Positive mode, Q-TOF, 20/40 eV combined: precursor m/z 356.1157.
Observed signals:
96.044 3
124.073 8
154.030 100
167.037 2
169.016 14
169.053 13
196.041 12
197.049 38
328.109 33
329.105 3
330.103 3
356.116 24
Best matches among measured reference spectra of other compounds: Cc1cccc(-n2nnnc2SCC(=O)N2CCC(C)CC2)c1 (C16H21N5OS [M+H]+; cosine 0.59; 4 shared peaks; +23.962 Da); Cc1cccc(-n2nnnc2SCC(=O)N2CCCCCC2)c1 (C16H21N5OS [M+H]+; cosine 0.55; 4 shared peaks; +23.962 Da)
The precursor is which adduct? [M+Na]+
Deduce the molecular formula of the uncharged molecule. C15H19N5O2S
Precursor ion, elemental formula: C15H19N5NaO2S+
Exercise: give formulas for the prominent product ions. 197.049 C7H9N4OS+, 196.041 C7H11NNaO2S+, 154.030 C5H9NNaOS+, 124.073 C5H11NNaO+
Identify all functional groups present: amide; thioether; benzene ring
Any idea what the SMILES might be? Cc1ccccc1-n1nnnc1SCC(=O)NCC1CCCO1
